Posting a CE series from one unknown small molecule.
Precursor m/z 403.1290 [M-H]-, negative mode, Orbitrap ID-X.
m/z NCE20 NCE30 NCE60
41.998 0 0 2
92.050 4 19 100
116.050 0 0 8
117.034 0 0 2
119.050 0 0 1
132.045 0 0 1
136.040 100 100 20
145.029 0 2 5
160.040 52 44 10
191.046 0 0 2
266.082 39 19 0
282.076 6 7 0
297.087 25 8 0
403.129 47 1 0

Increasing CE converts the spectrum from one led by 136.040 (C7H6NO2-) to one led by 92.050 (C6H6N-).
Empirical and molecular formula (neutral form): C23H20N2O5
Assigned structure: O=C(O)c1ccc(NC(=O)C(Cc2ccc(O)cc2)NC(=O)c2ccccc2)cc1
Title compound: bentiromide
